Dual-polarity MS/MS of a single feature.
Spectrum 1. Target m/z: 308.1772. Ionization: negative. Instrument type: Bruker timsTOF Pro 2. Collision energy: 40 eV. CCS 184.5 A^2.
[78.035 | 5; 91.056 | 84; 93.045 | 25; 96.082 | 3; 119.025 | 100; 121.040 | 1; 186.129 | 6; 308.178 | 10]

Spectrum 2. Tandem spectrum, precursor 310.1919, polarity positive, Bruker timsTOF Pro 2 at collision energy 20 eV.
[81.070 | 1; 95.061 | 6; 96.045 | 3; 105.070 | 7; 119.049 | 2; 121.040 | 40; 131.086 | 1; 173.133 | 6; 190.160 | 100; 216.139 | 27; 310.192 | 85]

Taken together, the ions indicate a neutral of 309.1845 from 308.1772 as [M-H]-, 309.1846 from 310.1919 as [M+H]+.
Question: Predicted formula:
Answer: C19H23N3O
Question: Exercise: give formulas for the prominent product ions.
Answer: from the [M-H]- precursor, 186.129 C13H16N-, 119.025 C6H3N2O-, 93.045 C5H5N2-, 91.056 C7H7-, 78.035 C5H4N-
Question: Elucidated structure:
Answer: Cc1ccc(C2C(C)CCCN2C(=O)Nc2ccncc2)cc1
